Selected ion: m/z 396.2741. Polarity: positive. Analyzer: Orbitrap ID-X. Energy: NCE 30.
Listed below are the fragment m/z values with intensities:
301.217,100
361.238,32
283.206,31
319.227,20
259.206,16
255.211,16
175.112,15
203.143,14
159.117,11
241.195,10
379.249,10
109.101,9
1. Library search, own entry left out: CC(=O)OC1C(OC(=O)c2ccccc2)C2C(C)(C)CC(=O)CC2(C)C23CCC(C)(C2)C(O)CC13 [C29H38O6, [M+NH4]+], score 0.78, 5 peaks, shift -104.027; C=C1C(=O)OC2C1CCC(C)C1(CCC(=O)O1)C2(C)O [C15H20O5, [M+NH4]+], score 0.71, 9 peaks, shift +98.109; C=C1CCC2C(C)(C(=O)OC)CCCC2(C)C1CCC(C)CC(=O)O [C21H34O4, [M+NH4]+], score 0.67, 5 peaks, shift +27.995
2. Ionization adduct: [M+NH4]+
3. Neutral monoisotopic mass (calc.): 378.2406
4. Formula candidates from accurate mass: C22H34O5 (-0.9 ppm), C23H35FOS (+2.7 ppm), C19H35FO6 (-3.9 ppm); 14 CHNOPSFCl formulas within 5 ppm
5. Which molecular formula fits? C22H34O5
6. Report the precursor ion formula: C22H38NO5+
7. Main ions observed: 361.238 C22H33O4+; 319.227 C20H31O3+; 301.217 C20H29O2+; 283.206 C20H27O+; 259.206 C18H27O+
8. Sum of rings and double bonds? 6
9. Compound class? Diterpenoids
10. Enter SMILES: CC(=O)OCC1=CC(=O)CC2C1(C)CCC(C)C2(C)CCC(C)CC(=O)O
